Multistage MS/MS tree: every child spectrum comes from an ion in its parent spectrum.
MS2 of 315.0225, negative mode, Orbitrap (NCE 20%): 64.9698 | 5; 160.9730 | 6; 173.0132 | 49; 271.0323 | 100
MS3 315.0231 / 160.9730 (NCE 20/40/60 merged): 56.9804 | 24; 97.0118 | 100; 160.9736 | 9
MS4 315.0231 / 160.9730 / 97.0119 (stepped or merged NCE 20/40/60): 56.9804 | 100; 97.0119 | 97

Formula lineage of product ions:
C10H11N4O4S2-, minus C5H6N4O2 gives C5H5O2S2-, minus O2S gives C5H5S-
1. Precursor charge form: [M-H]-
2. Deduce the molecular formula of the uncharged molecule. C10H12N4O4S2
3. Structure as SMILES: Cc1csc(C(=O)O)c1S(=O)(=O)NCc1nncn1C
